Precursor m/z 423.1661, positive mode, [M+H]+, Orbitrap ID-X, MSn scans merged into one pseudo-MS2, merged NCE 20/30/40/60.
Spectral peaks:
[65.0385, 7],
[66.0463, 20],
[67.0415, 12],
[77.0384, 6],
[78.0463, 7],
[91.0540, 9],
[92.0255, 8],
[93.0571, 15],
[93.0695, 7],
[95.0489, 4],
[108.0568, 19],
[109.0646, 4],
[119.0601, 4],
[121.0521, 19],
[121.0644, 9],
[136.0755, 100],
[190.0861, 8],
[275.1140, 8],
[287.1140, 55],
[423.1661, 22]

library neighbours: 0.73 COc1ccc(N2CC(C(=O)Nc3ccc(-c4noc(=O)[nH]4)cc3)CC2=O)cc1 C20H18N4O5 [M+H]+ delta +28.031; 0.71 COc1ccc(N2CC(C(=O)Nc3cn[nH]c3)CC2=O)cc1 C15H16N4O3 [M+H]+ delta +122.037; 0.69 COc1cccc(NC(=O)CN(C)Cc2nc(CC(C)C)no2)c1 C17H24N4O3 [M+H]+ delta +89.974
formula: C22H22N4O5
precursor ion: C22H23N4O5+
groups: amide; lactam; methoxy; benzene ring
smiles: COc1ccc(N2CC(c3nnc(NC(=O)COc4ccc(C)cc4)o3)CC2=O)cc1
